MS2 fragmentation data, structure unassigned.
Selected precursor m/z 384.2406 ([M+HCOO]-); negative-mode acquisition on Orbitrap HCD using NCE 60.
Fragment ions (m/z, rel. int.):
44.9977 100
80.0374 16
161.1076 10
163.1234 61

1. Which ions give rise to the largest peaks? 163.1234 C10H15N2-, 80.0374 C4H4N2-
2. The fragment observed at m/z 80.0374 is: C4H4N2-
3. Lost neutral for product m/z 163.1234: C11H15N3O2
4. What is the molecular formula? C20H29N5
5. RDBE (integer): 9
6. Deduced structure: c1cc(CNC(c2ncc[nH]2)C2CCCCC2)cc(N2CCCC2)n1
